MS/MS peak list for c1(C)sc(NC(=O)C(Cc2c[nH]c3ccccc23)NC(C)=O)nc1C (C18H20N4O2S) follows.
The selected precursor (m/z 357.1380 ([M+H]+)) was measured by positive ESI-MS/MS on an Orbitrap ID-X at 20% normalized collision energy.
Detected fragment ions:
above 30% of base peak	129.0476
5-30%	201.1018 210.0692
below 5%	229.0969 357.1371
